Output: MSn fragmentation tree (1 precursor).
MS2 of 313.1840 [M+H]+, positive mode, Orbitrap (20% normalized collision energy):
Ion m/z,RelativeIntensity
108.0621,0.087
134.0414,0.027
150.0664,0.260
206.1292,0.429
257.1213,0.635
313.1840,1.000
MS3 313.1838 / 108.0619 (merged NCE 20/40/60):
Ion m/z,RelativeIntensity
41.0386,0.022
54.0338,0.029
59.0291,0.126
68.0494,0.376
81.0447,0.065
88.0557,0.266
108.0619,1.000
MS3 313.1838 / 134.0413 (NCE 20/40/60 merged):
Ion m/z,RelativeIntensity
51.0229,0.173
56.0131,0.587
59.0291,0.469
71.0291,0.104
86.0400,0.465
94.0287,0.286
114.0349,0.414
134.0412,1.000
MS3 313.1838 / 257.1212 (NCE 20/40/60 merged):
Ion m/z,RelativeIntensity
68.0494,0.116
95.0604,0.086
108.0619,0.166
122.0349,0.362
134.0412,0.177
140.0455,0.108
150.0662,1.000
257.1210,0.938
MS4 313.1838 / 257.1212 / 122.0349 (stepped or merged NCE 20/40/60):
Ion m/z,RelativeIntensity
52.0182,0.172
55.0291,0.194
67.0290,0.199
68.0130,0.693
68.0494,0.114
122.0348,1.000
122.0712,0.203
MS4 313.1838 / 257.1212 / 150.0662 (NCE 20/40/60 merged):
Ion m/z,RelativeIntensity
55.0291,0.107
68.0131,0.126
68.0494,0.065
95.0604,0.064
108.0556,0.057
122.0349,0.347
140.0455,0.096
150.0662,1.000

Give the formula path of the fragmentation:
C15H23F2N4O+, minus C11H15N3O gives C4H8F2N+
C15H23F2N4O+, minus C10H17N3 gives C5H6F2NO+
C15H23F2N4O+, minus C4H8 gives C11H15F2N4O+, minus C4H7F2N gives C7H8N3O+
1. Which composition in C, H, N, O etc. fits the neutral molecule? C15H22F2N4O
2. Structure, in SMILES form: CCC(C)n1ncc(NC(=O)N2CCC(F)(F)C2)c1C1CC1
